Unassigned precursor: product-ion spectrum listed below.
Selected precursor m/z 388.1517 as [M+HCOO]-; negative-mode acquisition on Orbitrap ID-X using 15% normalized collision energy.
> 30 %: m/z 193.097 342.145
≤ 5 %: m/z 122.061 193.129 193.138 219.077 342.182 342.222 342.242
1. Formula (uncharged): C18H21N3O4
2. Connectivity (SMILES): CCOC(=O)c1cc(NC(=O)Nc2cccc(OC)c2)c(C)nc1C
